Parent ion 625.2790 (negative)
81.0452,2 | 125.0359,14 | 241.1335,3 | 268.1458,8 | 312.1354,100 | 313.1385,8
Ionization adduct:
[2M-H]-
So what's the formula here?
C17H19N3O3
What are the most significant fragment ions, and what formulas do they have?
312.1354 C17H18N3O3-, 268.1458 C16H18N3O-, 125.0359 C5H5N2O2-
Which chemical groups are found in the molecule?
carboxylic acid, amide, benzene ring, pyrazole
Which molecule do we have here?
1-methyl-5-[(3-methyl-3-phenylcyclobutyl)carbamoyl]-1H-pyrazole-3-carboxylic acid
What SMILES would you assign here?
Cn1nc(C(=O)O)cc1C(=O)NC1CC(C)(c2ccccc2)C1
Instrument:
Bruker timsTOF Pro 2
CE:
20/40/60 eV combined
CCS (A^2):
255.7
